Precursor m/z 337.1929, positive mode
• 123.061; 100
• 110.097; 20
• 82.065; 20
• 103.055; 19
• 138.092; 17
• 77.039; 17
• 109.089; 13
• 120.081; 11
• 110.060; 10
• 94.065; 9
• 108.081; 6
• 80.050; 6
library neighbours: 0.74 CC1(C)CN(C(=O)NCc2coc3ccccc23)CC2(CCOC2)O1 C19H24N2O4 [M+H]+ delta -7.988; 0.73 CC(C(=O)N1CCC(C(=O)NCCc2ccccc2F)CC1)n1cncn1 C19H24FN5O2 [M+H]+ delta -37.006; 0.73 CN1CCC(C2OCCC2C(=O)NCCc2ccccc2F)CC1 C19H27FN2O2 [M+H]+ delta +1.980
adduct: [M+H]+
formula: C18H25FN2O3
rdbe: 7
smiles: COC(=O)C(C)N1CCC(C(=O)NCc2ccc(C)c(F)c2)CC1
instrument: Bruker timsTOF Pro 2
collision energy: 60 eV
ccs: 184.0
